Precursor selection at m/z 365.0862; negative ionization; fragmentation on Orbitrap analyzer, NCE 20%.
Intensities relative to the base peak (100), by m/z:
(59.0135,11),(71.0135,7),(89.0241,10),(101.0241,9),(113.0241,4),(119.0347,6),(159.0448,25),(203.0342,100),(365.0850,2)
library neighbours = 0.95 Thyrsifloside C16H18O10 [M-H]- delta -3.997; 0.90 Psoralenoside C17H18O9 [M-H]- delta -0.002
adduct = [M-H]-
neutral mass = 366.0951
formula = C17H18O9
fragments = 203.0342 C11H7O4-; 159.0448 C10H7O2-; 119.0347 C4H7O4-; 113.0241 C5H5O3-; 101.0241 C4H5O3-; 89.0241 C3H5O3-; 71.0135 C3H3O2-; 59.0135 C2H3O2-
diagnostic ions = 113.0241 = hexuronic-acid or hexose ring fragment, 59.0135 = acetate or sugar cross-ring ion
class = Organooxygen compounds / Carbohydrates and carbohydrate conjugates
groups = carboxylic acid, alcohol, glycoside, benzene ring, furan
smiles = C(=CC(=O)O)c1ccc2occc2c1OC1OC(CO)C(O)C(O)C1O
